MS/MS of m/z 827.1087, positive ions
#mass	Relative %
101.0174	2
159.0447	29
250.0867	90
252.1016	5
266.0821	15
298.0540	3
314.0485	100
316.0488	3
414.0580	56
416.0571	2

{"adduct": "[2M+H]+", "formula": "C19H15N3O4S2", "fragments": "414.0580 C19H16N3O4S2+, 250.0867 C16H12NO2+", "rdbe": "14", "name": "3-methyl-N-{4-[(1,3-thiazol-2-yl)sulfamoyl]phenyl}-1-benzofuran-2-carboxamide", "smiles": "Cc1c(C(=O)Nc2ccc(S(=O)(=O)Nc3nccs3)cc2)oc2ccccc12", "instrument": "Bruker timsTOF Pro 2", "collision_energy": "60 eV", "ccs": "270.6"}
